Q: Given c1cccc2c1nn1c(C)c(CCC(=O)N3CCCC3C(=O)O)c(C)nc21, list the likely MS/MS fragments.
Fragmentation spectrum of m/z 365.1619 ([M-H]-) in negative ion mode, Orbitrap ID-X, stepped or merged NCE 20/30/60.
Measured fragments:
{114.0557, 100}
{365.1616, 41}
{196.0877, 11}
{321.1717, 9}
{250.0981, 6}
{153.0584, 3}
{112.0765, 2}
